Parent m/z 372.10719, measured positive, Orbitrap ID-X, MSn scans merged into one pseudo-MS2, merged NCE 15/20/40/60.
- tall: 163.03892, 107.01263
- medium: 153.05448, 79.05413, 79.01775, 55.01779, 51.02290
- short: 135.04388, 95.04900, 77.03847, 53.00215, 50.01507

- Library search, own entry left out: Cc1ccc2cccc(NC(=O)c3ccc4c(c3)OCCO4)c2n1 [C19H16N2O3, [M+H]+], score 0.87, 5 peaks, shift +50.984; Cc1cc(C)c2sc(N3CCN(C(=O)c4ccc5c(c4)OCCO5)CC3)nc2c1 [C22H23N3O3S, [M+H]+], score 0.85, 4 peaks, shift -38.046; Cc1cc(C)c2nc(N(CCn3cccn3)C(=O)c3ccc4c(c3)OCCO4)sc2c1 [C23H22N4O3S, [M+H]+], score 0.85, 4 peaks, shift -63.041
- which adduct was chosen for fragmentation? [M+H]+
- MolecularFormula: C19H17NO7
- Main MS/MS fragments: 163.03892 C9H7O3+; 153.05448 C8H9O3+; 107.01263 C6H3O2+; 79.05413 C6H7+; 79.01775 C5H3O+; 77.03847 C6H5+
- Identify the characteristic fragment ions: 77.03847 = phenyl
- Molecular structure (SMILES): COC(=O)c1ccc(C(=O)OC)c(NC(=O)c2ccc3c(c2)OCCO3)c1
